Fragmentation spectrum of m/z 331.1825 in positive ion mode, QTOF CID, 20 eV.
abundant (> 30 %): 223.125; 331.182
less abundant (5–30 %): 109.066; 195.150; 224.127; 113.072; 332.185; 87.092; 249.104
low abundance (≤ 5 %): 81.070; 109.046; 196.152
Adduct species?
[M+H-H2O]+
Uncharged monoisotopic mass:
348.1849
Identify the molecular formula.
C19H25FN2O3
Structure, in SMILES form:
O=C(Cc1ccc(F)cc1)N1CCN(C(=O)CC2(O)CCCC2)CC1
